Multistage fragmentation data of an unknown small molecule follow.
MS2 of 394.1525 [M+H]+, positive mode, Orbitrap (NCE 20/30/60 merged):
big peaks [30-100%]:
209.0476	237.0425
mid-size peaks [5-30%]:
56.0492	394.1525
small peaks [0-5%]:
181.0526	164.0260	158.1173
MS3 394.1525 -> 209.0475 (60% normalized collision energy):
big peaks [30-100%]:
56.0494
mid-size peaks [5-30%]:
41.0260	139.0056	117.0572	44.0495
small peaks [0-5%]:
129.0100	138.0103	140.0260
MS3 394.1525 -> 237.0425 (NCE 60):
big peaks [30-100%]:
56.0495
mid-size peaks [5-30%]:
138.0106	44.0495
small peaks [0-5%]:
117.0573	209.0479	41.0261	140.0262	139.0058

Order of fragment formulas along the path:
C19H25ClN3O4+ -(C9H15NO3)-> C10H10ClN2O+
C19H25ClN3O4+ -(C8H15NO2)-> C11H10ClN2O2+
FORMULA	C19H24ClN3O4
SMILES	CCOC(=O)C1CCCN(C(=O)CN2CCN(c3cccc(Cl)c3)C2=O)C1
